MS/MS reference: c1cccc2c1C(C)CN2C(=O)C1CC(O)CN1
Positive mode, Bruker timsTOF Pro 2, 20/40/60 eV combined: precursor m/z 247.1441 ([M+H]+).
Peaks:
strong (>30%): 86.0607
medium (5-30%): 68.0507 134.0973 247.1448
weak (<5%): 106.0656
